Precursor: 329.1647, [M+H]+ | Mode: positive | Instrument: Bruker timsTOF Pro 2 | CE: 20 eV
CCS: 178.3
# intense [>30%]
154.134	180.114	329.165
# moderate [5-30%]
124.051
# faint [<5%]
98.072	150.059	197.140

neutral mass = 328.1569
formula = C14H24N4O3S
rdbe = 5
smiles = CCC(C)n1nc(NC(=O)NC2(C)CCS(=O)(=O)C2)cc1C
